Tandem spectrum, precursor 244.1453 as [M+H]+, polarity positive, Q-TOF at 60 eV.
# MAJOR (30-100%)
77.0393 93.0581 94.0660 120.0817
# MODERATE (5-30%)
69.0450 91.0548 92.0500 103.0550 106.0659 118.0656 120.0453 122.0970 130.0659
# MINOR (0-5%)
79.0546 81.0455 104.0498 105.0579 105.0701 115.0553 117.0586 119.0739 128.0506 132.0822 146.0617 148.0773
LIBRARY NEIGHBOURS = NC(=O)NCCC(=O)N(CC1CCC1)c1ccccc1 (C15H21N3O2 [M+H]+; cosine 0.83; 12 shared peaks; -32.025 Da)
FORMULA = C14H17N3O
PRECURSOR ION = C14H18N3O+
DIAGNOSTIC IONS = 77.0393 = phenyl
SMILES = CCN(C(=O)CCn1cccn1)c1ccccc1
